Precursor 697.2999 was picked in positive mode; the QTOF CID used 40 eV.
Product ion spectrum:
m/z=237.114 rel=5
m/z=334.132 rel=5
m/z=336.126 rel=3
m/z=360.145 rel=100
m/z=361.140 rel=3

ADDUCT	[2M+Na]+
FORMULA	C15H20FN5O3
GROUPS	urea; pyrrolidine; furan
SMILES	Cc1nnc(N2CC(F)CC2CN(C)C(=O)NCc2ccoc2)o1
